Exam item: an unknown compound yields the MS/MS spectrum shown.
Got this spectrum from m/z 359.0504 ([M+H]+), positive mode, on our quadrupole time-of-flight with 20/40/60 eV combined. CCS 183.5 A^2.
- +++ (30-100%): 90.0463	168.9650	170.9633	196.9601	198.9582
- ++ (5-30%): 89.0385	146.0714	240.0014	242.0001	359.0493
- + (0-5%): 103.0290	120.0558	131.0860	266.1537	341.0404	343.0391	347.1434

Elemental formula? C16H15BrN4O. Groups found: amide; aniline nitrogen; nitrile; benzene ring; pyridine; aryl bromide. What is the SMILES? Cc1ccc(Br)cc1C(=O)NCCNc1ccc(C#N)cn1.
